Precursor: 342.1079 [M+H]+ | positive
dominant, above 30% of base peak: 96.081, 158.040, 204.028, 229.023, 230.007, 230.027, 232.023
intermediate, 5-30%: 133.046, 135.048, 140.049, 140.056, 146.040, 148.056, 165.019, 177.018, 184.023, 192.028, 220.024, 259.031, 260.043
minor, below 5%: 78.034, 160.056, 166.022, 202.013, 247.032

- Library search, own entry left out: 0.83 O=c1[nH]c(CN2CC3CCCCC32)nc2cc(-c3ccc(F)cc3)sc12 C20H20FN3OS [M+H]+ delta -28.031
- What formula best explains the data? C18H16FN3OS
- Substructure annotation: tertiary amine, benzene ring, piperidine, pyrrolidine, thiophene, pyrimidine, aryl fluoride
- Identify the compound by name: 2-({3-azabicyclo[3.1.0]hexan-3-yl}methyl)-6-(4-fluorophenyl)-3H,4H-thieno[3,2-d]pyrimidin-4-one
- Give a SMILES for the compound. O=c1[nH]c(CN2CC3CC3C2)nc2cc(-c3ccc(F)cc3)sc12
- Which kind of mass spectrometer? Bruker timsTOF Pro 2
- Which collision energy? 60 eV
- CCS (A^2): 182.6
